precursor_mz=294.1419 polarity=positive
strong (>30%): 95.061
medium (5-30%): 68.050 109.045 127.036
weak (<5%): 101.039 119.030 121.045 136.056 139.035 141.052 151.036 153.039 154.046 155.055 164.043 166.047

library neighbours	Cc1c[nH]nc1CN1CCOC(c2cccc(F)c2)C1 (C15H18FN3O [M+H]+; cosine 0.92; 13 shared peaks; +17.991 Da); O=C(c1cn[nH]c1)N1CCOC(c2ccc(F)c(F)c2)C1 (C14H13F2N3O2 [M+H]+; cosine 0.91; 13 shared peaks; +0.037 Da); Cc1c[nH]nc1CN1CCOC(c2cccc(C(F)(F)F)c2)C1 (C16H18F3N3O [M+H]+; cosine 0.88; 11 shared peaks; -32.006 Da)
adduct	[M+H]+
neutral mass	293.1340
formula	C15H17F2N3O
groups	tertiary amine, benzene ring, morpholine, pyrazole, aryl fluoride
smiles	Cc1c[nH]nc1CN1CCOC(c2ccc(F)cc2F)C1
instrument	Bruker timsTOF Pro 2
collision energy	60 eV
ccs	166.6
